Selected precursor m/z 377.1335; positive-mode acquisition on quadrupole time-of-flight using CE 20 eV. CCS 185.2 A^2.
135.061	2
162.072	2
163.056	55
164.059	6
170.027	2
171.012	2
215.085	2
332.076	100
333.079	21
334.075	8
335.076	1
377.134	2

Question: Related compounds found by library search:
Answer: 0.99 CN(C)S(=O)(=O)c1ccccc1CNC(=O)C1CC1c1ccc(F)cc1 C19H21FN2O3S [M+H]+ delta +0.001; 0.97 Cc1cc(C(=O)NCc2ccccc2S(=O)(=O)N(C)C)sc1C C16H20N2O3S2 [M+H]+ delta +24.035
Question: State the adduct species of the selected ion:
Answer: [M+H]+
Question: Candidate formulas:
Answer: C13H27Cl2FN4OS (-1.2 ppm), C13H20F4N2O6 (+1.3 ppm), C19H21FN2O3S (+1.4 ppm), C12H26Cl2N4O5 (-4.8 ppm), C14H24N4O4S2 (+6.2 ppm); 128 CHNOPSFCl formulas within 10 ppm
Question: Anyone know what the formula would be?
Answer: C19H21FN2O3S
Question: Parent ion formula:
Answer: C19H22FN2O3S+
Question: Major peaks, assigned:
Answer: 332.076 C17H15FNO3S+, 163.056 C10H8FO+
Question: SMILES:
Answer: CN(C)S(=O)(=O)c1ccccc1CNC(=O)C1CC1c1ccccc1F
